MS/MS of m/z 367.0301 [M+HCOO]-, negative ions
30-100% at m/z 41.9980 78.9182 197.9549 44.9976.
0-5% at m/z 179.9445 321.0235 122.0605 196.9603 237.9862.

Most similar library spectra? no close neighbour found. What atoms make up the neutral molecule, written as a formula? C14H15BrN2O2. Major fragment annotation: 179.9445 C7H3BrN-, 78.9182 Br-, 41.9980 CNO-. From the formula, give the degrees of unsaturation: 8. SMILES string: O=C(NC1CC(=O)N(C2CC2)C1)c1ccc(Br)cc1. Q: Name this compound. 4-bromo-N-(1-cyclopropyl-5-oxopyrrolidin-3-yl)benzamide. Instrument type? Orbitrap ID-X. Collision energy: NCE 60.
